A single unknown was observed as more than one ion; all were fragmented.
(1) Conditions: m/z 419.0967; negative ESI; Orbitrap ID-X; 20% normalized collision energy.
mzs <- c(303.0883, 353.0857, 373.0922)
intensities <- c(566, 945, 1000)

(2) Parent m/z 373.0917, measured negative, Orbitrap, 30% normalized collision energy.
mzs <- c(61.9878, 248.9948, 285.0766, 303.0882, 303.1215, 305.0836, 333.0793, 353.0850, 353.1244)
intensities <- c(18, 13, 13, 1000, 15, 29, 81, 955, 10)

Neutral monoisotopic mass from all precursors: 374.0985 from 419.0967 as [M+HCOO]-; 374.0990 from 373.0917 as [M-H]-.
Formula	C18H13F3N4O2
Fragments	from the [M+HCOO]- precursor, 373.0922 C18H12F3N4O2-; 353.0857 C18H11F2N4O2-; 303.0883 C17H11N4O2-
Smiles	O=C(Nc1ccc(OC(F)F)cc1F)c1cccc(Nc2ncccn2)c1
